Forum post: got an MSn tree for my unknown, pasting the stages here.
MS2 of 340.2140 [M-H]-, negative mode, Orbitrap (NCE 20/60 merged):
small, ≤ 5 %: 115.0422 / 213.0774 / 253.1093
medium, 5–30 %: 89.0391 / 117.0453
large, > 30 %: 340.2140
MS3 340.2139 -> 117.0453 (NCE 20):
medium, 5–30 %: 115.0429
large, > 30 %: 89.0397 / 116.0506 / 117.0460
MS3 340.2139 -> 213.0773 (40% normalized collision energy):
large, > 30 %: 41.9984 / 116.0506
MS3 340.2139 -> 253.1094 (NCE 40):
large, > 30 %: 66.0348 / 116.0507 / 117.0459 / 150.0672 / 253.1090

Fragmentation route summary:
C19H26N5O- -(C8H17N)-> C11H9N4O-
C19H26N5O- -(C5H13N)-> C14H13N4O-
1. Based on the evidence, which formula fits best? C19H27N5O
2. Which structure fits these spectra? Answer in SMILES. CC(C)N(C)CC1CCN(C(=O)c2n[nH]nc2-c2ccccc2)CC1
